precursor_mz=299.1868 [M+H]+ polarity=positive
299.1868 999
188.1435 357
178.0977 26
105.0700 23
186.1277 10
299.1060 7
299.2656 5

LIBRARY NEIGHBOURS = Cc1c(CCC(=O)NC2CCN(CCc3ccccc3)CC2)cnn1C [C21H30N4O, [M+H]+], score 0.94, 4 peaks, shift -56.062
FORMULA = C17H22N4O
PRECURSOR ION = C17H23N4O+
SMILES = O=C(NC1CCN(CCc2ccccc2)CC1)c1ccn[nH]1
INSTRUMENT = Orbitrap ID-X
COLLISION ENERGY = 20% (normalized)
